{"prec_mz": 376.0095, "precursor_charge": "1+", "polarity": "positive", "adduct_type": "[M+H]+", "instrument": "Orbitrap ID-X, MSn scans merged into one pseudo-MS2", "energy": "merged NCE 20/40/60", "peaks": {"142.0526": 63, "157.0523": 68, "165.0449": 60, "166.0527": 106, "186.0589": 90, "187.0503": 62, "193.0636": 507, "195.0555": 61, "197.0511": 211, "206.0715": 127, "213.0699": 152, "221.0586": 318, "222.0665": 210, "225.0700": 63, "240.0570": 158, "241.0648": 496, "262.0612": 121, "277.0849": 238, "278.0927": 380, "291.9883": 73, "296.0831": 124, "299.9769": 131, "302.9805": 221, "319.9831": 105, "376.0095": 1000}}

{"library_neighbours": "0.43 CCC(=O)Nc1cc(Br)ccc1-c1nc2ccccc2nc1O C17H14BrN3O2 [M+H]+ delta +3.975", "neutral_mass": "375.0019", "formula": "C16H11BrFN3O2", "fragments": "299.9769 C13H7BrN3O+, 296.0831 C16H11FN3O2+, 278.0927 C16H12N3O2+, 277.0849 C16H11N3O2+, 240.0570 C13H7FN3O+", "rdbe": "12", "groups": "aniline nitrogen, benzene ring, pyrimidine, aryl fluoride, aryl bromide", "smiles": "Fc1c(Br)cccc1Nc1ncnc2cc3c(cc12)OCCO3"}
